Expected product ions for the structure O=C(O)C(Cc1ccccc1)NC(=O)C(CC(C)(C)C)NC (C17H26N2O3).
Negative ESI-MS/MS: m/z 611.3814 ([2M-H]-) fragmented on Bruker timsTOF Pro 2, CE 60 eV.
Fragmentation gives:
m/z (Th)	RelativeIntensity
91.0550	17
103.0553	6
147.0449	22
157.1342	62
164.0709	44
261.1964	29
305.1868	100
